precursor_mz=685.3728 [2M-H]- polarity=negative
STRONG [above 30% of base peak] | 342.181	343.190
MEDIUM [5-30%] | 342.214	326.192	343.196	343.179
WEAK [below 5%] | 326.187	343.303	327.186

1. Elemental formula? C19H25N3O3
2. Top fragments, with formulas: 342.181 C19H24N3O3-, 326.187 C19H24N3O2-
3. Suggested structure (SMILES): O=C(NC1CCOC2(CCCCC2)C1)c1ccc2[nH]c(CO)nc2c1
4. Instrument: Bruker timsTOF Pro 2
5. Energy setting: stepped 20/40/60 eV
6. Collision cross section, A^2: 273.1
